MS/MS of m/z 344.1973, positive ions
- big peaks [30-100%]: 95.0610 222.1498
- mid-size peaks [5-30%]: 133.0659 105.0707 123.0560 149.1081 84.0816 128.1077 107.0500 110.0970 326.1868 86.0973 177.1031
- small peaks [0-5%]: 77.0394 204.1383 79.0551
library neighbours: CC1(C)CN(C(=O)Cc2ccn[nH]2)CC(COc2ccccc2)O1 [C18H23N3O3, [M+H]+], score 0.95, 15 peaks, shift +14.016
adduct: [M+H]+
formula: C19H25N3O3
fragments: 222.1498 C13H20NO2+, 133.0659 C9H9O+, 128.1077 C7H14NO+, 123.0560 C6H7N2O+, 107.0500 C7H7O+, 105.0707 C8H9+, 95.0610 C5H7N2+, 84.0816 C5H10N+
smiles: Cc1cc(CC(=O)N2CC(COc3ccccc3)OC(C)(C)C2)n[nH]1
instrument: Bruker timsTOF Pro 2
collision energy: 40 eV
ccs: 189.3
